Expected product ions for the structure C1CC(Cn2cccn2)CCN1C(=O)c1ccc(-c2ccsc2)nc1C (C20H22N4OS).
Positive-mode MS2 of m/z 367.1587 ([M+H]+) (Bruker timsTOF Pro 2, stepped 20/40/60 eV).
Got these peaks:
strong (>30%): 367.159 [C20H23N4OS+] 202.033 [C11H8NOS+] 174.038 [C10H8NS+]
medium (5-30%): 173.030 [C10H7NS+] 147.027 140.050
weak (<5%): 204.044 159.015 [C9H5NS+] 130.066 [C9H8N+]
